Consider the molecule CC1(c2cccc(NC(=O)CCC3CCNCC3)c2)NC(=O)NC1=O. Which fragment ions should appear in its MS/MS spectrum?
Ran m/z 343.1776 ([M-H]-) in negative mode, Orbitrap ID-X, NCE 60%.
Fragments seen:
high (30-100%) at m/z 41.998, 92.051, 133.077, 161.072.
mid (5-30%) at m/z 118.067, 138.093, 146.049, 159.057, 231.151, 257.167, 272.177.
low (0-5%) at m/z 120.046, 134.061, 156.103, 160.064, 300.172.
